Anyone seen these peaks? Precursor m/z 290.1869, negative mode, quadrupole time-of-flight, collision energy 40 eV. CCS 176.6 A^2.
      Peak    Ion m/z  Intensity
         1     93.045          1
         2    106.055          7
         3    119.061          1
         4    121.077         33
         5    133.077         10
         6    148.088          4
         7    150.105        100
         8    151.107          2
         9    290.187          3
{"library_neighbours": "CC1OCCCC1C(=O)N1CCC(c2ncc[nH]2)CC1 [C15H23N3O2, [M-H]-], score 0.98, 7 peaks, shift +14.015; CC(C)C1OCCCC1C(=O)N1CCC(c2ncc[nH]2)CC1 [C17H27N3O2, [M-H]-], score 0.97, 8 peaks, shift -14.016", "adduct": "[M-H]-", "formula": "C16H25N3O2", "fragments": "150.105 C8H12N3-, 148.088 C8H10N3-, 133.077 C8H9N2-, 121.077 C7H9N2-, 106.055 C6H6N2-", "smiles": "CCC1OCCCC1C(=O)N1CCC(c2ncc[nH]2)CC1"}
